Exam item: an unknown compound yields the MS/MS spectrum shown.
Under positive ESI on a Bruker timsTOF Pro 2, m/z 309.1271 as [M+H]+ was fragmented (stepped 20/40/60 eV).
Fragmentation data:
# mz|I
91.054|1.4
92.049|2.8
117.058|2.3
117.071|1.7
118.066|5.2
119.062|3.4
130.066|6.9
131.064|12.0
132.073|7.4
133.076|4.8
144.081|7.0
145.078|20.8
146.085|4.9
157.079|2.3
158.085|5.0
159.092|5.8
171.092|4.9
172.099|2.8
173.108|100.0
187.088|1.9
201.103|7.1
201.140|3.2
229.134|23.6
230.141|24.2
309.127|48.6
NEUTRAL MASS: 308.1195
PRECURSOR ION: C15H21N2O3S+
FRAGMENTS: 230.141 C14H18N2O+, 229.134 C14H17N2O+, 201.103 C12H13N2O+, 173.108 C11H13N2+, 144.081 C10H10N+
FORMULA: C15H20N2O3S
RDBE: 7
GROUPS: amide; sulfone; aniline nitrogen; benzene ring
SMILES: CC(C(=O)N1CCN(C2CC2)c2ccccc21)S(C)(=O)=O
